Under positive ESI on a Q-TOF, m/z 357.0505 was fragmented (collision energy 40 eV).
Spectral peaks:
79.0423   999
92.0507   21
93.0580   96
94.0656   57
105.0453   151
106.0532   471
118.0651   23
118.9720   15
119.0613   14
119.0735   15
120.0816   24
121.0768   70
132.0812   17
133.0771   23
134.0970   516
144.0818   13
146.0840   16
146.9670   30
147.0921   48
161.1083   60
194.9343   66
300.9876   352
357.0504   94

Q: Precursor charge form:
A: [M+H]+
Q: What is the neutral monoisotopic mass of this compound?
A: 356.0420
Q: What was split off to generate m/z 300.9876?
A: C4H8
Q: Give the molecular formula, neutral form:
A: C15H17ClN2O2S2
Q: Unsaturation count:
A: 8
Q: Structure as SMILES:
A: Cc1cc(S(=O)(=O)N2CC(C)(C)C2c2cccnc2)sc1Cl
